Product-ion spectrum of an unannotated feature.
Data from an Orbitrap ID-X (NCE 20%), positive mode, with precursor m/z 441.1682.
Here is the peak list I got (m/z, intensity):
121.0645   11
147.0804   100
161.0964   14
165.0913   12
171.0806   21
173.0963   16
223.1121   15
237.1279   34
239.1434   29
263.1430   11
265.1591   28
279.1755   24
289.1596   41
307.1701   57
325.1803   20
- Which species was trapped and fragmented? [M+H]+
- Determine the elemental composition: C21H29O8P
- Identify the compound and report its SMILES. CC12C=CC(=O)C=C1CCC1C2C(O)CC2(C)C1CCC2(O)C(=O)COP(=O)(O)O
- Can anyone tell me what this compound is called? Prednisolone phosphate
